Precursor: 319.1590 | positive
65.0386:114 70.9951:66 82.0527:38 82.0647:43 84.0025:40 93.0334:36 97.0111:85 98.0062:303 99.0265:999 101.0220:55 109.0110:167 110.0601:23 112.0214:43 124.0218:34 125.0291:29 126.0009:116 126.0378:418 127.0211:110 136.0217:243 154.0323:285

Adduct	[M+H]+
Formula	C16H22N4OS
Fragments	154.0323 C7H8NOS+, 136.0217 C7H6NS+, 126.0378 C6H8NS+
Smiles	CC(C)c1ncsc1C(=O)N1CCC(Cc2ncc[nH]2)CC1
Instrument	Bruker timsTOF Pro 2
Collision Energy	60 eV
Ccs	174.9
